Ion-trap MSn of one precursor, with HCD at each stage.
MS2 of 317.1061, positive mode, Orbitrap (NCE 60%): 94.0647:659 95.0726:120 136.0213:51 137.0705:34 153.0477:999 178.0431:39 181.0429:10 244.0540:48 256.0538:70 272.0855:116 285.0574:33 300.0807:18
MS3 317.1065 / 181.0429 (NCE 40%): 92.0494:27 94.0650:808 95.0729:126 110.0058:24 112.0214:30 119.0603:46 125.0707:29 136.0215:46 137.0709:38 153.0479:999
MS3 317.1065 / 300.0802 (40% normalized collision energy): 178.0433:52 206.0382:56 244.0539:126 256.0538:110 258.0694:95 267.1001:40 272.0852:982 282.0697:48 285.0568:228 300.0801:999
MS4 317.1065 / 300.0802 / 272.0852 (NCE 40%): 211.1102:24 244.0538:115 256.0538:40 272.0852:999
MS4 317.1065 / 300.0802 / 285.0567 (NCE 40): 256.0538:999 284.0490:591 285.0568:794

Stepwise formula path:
C15H17N4O2S+, minus C7H8N2O gives C8H9N2OS+
C15H17N4O2S+, minus H3N gives C15H14N3O2S+, minus CO gives C14H14N3OS+
C15H17N4O2S+, minus H3N gives C15H14N3O2S+, minus CH3 gives C14H11N3O2S+
Adduct: [M+H]+
Formula: C15H16N4O2S
Smiles: Cc1cc(C)nc(SCC(=O)Nc2oc(C)c(C)c2C#N)n1
